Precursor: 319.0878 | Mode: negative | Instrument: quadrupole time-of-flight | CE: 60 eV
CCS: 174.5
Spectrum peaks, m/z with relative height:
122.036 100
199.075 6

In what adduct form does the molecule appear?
[M-H]-
Candidate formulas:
C16H17ClF4 (-1.3 ppm), C14H16N4O3S (+2.4 ppm), C13H19Cl2FN4 (-6.3 ppm), C7H19ClFN6O3P (+6.9 ppm); 74 CHNOPSFCl formulas within 10 ppm
State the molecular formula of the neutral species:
C14H16N4O3S
Major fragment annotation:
122.036 C5H4N3O-
Identify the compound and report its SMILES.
Cc1c[nH]nc1NC(=O)c1cccc(S(=O)(=O)NC2CC2)c1
